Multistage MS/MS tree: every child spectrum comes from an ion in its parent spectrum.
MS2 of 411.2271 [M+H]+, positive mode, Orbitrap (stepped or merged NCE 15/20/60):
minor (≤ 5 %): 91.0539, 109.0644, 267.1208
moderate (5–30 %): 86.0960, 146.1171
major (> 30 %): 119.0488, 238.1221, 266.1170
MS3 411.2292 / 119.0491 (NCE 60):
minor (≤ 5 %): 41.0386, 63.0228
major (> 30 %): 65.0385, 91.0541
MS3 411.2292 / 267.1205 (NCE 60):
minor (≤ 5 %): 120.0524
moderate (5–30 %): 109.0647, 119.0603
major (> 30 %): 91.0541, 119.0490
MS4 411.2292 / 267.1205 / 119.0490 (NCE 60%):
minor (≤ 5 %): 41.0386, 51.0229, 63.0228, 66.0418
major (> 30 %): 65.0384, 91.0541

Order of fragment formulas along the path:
C24H31N2O4+, minus C16H24N2O3 gives C8H7O+
Q: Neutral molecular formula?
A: C24H30N2O4
Q: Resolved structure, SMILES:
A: COC(=O)C(CC(C)C)NC(=O)C(Cc1ccccc1)NC(=O)c1ccc(C)cc1
